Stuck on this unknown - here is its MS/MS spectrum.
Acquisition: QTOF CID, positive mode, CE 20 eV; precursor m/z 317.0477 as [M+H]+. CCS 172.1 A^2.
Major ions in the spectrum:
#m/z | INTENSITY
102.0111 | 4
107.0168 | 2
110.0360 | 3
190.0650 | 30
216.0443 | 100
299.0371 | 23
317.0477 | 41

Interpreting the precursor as [M+H]+ gives M = 317.0477 - 1.0073, i.e. 316.0404 Da.
Formula: C11H13ClN4O3S, +2.3 ppm, RDBE 7 (one of 82 candidates at 10 ppm).
Interpreting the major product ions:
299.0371 C11H12ClN4O2S+, loss of water (H2O)
216.0443 C7H10N3O3S+, loss of C4H4ClN
190.0650 C6H12N3O2S+, loss of C5H2ClNO
102.0111 C4H5ClN+, loss of C7H9N3O3S
It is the C11H13ClN4O3S compound drawn as CS(=O)(=O)CCn1ccc(NC(=O)c2cc(Cl)c[nH]2)n1.
